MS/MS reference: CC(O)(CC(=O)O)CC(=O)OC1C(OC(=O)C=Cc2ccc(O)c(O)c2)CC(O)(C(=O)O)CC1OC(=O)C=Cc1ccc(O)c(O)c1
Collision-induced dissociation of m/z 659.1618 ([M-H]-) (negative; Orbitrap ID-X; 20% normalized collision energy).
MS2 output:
497.128 (100) [C22H25O13-]
353.086 (41)
335.079 (24)
161.046 (21) [C6H9O5-]
191.056 (16) [C7H11O6-]
395.096 (5)
173.046 (4) [C7H9O5-]
435.129 (4) [C21H23O10-]
